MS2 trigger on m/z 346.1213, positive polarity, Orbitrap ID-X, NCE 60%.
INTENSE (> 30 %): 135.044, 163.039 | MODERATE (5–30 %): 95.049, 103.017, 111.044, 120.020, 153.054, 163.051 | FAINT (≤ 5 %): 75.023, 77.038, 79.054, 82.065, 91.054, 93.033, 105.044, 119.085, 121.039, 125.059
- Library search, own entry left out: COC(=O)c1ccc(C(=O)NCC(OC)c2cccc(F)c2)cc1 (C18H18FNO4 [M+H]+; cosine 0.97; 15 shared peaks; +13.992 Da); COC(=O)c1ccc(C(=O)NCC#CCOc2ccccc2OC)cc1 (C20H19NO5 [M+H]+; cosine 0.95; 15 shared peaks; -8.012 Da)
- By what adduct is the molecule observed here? [M+H]+
- Monoisotopic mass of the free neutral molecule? 345.1147
- Candidate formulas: C13H23F3NO2PS (+0.3 ppm), C17H19N3O3S (-2.0 ppm), C13H22ClF2NO5 (-4.2 ppm); 39 CHNOPSFCl formulas within 5 ppm
- Empirical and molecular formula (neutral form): C17H19N3O3S
- Compound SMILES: COC(=O)c1ccc(C(=O)N2CCC(c3nnc(C)s3)CC2)cc1
